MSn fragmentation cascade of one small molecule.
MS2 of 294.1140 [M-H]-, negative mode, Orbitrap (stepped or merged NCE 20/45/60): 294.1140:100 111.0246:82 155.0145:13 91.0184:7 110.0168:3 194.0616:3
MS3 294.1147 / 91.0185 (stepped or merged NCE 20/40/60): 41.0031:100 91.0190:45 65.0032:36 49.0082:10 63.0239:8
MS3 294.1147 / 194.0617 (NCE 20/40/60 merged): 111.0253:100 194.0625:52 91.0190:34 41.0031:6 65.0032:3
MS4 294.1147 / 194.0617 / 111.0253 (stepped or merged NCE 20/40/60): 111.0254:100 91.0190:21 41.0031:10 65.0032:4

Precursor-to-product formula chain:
C15H17FNO4-, minus C9H14FNO3 gives C6H3O-
C15H17FNO4-, minus C2H9FO3 gives C13H8NO-
Question: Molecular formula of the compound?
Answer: C15H18FNO4
Question: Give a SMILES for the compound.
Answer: CC1CN(C(=O)c2c(O)cccc2F)CC2(CCOC2)O1
